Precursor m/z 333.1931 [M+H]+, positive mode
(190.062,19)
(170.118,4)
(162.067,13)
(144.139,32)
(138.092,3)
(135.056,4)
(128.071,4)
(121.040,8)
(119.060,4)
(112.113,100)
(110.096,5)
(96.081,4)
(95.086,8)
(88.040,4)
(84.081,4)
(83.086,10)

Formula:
C17H24N4O3
Which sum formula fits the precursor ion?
C17H25N4O3+
Sum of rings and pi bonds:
8
Elucidated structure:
C1CC(C)(COC)CCN1C(=O)Nc1cn(C)nc1-c1ccco1
Which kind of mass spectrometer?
Bruker timsTOF Pro 2
Which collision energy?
40 eV
Collision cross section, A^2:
179.7
